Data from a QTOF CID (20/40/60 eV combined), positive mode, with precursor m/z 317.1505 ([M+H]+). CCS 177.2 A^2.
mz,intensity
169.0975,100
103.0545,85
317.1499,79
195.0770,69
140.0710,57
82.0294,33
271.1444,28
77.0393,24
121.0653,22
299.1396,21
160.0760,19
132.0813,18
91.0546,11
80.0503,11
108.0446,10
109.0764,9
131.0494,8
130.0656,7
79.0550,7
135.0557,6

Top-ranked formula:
C17H20N2O4
Identify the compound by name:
(2S)-2-hydroxy-1-{3-[5-(methoxymethyl)-1,2-oxazol-3-yl]azetidin-1-yl}-3-phenylpropan-1-one
Structure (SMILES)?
COCc1cc(C2CN(C(=O)C(O)Cc3ccccc3)C2)no1
